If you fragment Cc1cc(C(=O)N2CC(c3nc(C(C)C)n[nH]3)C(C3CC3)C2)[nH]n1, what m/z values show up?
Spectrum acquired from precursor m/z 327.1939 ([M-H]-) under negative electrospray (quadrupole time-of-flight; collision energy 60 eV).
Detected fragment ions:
S, >30% at m/z 176.119 [C10H14N3-],174.104 [C10H12N3-],160.088 [C9H10N3-].
M, 5-30% at m/z 219.161 [C12H19N4-],136.088 [C7H10N3-],203.131 [C11H15N4-],123.081 [C8H11O-],190.135 [C11H16N3-],149.096,217.145 [C12H17N4-].
W, <5% at m/z 120.057 [C6H6N3-],81.045 [C4H5N2-],124.089 [C6H10N3-],135.069.
Ion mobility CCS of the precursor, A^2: 194.9
